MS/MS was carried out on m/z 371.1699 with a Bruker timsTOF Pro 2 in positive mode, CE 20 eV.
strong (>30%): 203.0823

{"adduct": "[M+H]+", "formula": "C17H21F3N4O2", "precursor_ion": "C17H22F3N4O2+", "smiles": "CN1CCC(=O)Nc2cc(C(=O)N3CCN(CC(F)(F)F)CC3)ccc21"}
